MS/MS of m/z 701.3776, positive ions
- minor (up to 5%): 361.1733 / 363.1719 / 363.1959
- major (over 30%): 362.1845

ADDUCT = [2M+Na]+
FORMULA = C20H25N3O2
FRAGMENTS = 362.1845 C20H25N3NaO2+
RDBE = 10
INSTRUMENT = Bruker timsTOF Pro 2
COLLISION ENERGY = 40 eV
CCS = 260.8
